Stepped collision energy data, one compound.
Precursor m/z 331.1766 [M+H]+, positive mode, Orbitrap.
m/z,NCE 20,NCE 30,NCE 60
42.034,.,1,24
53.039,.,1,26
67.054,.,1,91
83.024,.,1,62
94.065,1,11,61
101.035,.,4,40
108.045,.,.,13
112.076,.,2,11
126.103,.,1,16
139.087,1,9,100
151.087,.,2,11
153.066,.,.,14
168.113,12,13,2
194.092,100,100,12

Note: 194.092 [C9H12N3O2+] is the top peak at low CE, replaced by 139.087 [C7H11N2O+] once the energy is high.
Q: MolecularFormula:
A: C17H22N4O3
Q: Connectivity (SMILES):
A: CCOc1ccc(NC(=O)N2CCCC(c3nnc(C)o3)C2)cc1
